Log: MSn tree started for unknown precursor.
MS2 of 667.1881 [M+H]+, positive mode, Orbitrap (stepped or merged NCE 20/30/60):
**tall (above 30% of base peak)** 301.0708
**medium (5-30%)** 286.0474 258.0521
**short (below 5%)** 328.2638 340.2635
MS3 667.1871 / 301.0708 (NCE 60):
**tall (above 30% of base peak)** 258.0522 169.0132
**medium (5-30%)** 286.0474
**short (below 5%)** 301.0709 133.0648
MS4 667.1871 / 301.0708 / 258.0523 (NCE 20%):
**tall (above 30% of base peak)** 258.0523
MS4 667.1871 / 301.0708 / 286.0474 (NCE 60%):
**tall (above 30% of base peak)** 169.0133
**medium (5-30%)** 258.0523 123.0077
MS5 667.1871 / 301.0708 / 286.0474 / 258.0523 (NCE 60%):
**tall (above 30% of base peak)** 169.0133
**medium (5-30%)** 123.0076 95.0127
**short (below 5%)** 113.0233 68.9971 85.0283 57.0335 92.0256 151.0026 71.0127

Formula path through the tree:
C30H35O17+, minus C14H22O11 gives C16H13O6+, minus C2H3O gives C14H10O5+
C30H35O17+, minus C14H22O11 gives C16H13O6+, minus CH3 gives C15H10O6+, minus CO gives C14H10O5+
- Best-fit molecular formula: C30H34O17
- Compound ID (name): 7-[2-O-(6-O-Acetyl-beta-D-allopyranosyl)-beta-D-glucopyranosyloxy]-5,8-dihydroxy-4'-methoxyflavone
- What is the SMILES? c1cc(-c2cc(=O)c3c(O)cc(OC4OC(CO)C(O)C(O)C4OC4OC(COC(C)=O)C(O)C(O)C4O)c(O)c3o2)ccc1OC
